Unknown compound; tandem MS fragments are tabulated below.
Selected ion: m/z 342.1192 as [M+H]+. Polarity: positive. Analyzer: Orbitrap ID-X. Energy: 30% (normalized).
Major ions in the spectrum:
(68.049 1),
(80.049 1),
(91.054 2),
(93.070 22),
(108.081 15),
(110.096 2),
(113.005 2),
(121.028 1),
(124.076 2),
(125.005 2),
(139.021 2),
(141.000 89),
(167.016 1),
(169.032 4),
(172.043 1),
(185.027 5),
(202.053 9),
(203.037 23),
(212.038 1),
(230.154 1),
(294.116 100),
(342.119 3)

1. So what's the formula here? C16H23NO3S2
2. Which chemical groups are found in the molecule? sulfonamide, thioether, benzene ring, piperidine, pyrrolidine
3. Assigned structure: CCOc1ccccc1S(=O)(=O)N1C2CCC1CC(SC)C2
